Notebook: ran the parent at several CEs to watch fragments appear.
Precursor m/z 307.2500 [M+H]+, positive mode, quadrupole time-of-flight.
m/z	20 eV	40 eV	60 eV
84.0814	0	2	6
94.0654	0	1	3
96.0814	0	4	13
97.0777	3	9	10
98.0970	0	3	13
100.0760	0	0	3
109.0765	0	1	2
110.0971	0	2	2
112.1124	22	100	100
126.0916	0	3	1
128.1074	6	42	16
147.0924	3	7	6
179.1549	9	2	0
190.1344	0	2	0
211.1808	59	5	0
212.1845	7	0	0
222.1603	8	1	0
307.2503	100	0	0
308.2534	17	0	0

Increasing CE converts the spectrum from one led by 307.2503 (C17H31N4O+) to one led by 112.1124 (C7H14N+).
Fragmentation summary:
211.1808 C12H23N2O+, 128.1074 C7H14NO+, 112.1124 C7H14N+, 98.0970 C6H12N+, 97.0777 C5H9N2+, 96.0814 C6H10N+
So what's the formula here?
C17H30N4O
Structure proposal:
COC1CC(c2nc(C)c(C)[nH]2)N(CCN2CCCCC2)C1
